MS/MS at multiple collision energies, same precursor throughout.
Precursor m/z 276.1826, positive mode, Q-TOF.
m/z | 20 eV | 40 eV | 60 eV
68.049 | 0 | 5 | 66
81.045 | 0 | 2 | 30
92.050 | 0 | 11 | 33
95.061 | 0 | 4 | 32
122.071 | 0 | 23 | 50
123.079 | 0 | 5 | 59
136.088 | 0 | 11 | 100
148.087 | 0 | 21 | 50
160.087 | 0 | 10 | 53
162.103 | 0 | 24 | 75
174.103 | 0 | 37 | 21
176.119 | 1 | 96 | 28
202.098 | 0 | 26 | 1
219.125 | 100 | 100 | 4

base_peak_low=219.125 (C11H15N4O+); base_peak_high=136.088 (C7H10N3+)
ADDUCT	[M+H]+
FORMULA	C14H21N5O
SMILES	C1CC1c1nc(C2CCCN(C(=O)NC3CC3)C2)n[nH]1
